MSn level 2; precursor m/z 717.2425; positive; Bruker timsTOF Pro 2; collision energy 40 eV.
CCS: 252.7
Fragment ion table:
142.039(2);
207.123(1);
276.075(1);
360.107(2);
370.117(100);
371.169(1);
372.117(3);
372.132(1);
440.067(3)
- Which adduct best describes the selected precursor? [2M+Na]+
- What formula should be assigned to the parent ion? C40H34N6NaO6+
- What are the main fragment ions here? 370.117 C20H17N3NaO3+
- Can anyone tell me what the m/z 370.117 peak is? C20H17N3NaO3+
- Which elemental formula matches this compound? C20H17N3O3
- RDB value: 14
- What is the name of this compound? 4-[(phenylcarbamoyl)methoxy]-N-(pyridin-2-yl)benzamide
- Structural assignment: O=C(COc1ccc(C(=O)Nc2ccccn2)cc1)Nc1ccccc1
